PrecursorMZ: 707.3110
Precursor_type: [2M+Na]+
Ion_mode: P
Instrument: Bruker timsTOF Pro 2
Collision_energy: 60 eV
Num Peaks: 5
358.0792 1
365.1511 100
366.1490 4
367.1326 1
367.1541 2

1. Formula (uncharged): C16H26N2O4S
